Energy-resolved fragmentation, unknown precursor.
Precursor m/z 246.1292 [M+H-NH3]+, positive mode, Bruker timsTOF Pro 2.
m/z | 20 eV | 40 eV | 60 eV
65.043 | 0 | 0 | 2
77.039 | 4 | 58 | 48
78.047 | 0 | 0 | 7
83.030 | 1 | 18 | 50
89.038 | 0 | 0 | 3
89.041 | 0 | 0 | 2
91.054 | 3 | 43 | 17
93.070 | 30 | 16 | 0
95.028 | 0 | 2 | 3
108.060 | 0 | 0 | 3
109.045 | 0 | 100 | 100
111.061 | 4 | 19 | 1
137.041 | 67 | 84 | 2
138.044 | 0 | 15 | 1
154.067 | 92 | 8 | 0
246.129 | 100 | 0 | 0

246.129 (C15H17FNO+) is most intense at low collision energy but is overtaken by 109.045 (C7H6F+) at high collision energy.
1. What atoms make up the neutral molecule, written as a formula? C15H19FN2O
2. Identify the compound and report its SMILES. Cc1ccc(F)cc1C(=O)NC1CC2CCC(C1)N2
